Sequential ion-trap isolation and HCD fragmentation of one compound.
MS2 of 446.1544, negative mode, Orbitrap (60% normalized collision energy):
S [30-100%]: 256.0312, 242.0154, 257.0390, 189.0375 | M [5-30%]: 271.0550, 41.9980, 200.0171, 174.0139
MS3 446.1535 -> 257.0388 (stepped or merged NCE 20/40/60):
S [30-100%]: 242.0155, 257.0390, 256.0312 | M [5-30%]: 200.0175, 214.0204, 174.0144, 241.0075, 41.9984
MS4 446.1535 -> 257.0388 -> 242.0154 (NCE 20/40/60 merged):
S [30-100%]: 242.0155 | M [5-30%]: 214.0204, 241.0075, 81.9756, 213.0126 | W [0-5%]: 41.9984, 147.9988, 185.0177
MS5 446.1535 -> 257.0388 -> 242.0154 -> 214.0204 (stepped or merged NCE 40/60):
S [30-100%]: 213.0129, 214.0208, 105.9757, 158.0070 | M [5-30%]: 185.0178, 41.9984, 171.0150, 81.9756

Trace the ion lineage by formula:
C25H24N3O3S- -(C12H15NO)-> C13H9N2O2S- -(CH3)-> C12H6N2O2S- -(CO)-> C11H6N2OS-
adduct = [M-H]-
formula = C25H25N3O3S
smiles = c1cc(-c2csc3ncn(CC(=O)Nc4c(CC)cccc4CC)c(=O)c23)ccc1OC
name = N-(2,6-diethylphenyl)-2-(5-(4-methoxyphenyl)-4-oxothieno[2,3-d]pyrimidin-3(4H)-yl)acetamide
